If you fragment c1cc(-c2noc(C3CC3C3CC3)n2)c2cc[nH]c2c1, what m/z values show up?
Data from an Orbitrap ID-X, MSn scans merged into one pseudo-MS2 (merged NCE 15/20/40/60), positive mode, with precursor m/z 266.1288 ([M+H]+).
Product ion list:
266.1292=118 C16H16N3O+
237.0897=60 C14H11N3O+
236.0819=107 C14H10N3O+
224.0819=38 C13H10N3O+
212.0818=41 C12H10N3O+
158.0711=35 C9H8N3+
109.0646=217
95.0489=34
81.0696=999 C6H9+
79.0540=335 C6H7+
67.0540=74 C5H7+
65.0384=28 C5H5+
55.0177=186
53.0384=100 C4H5+
41.0385=39 C3H5+
